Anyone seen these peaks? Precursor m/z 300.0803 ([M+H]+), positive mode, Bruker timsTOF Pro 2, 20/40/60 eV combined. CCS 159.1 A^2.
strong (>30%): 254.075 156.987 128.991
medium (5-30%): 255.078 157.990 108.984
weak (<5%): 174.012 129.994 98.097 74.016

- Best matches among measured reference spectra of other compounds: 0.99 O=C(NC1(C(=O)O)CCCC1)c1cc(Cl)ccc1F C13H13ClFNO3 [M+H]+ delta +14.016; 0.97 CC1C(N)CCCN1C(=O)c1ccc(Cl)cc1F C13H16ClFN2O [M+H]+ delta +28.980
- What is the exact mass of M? 299.0724
- What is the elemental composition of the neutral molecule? C14H15ClFNO3
- What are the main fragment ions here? 254.075 C13H14ClFNO+; 156.987 C7H3ClFO+; 128.991 C6H3ClF+; 108.984 C6H2Cl+
- NEUTRAL_LOSSES: CH2O2 (formic acid (or H2O + CO)) to 254.075
- Enter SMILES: O=C(NC1(C(=O)O)CCCCC1)c1cccc(F)c1Cl
- What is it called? 1-(2-chloro-3-fluorobenzamido)cyclohexane-1-carboxylic acid
